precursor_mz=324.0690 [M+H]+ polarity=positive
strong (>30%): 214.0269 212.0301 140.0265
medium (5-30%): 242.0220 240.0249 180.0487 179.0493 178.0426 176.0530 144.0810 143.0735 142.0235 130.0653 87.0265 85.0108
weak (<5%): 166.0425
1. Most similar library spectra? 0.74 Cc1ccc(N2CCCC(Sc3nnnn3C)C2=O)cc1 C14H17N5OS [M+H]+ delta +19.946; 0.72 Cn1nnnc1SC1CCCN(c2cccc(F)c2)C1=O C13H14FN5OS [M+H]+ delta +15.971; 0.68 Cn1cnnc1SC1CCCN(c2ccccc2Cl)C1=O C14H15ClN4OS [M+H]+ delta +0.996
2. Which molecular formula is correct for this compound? C13H14ClN5OS
3. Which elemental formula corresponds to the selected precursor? C13H15ClN5OS+
4. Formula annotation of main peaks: 212.0301 C10H11ClNS+; 176.0530 C10H10NS+; 140.0265 C7H7ClN+
5. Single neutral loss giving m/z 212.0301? C3H4N4O
6. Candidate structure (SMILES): Cn1nnnc1SC1CCCN(c2ccccc2Cl)C1=O
7. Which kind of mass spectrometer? Bruker timsTOF Pro 2
8. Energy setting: 40 eV
9. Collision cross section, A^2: 167.4
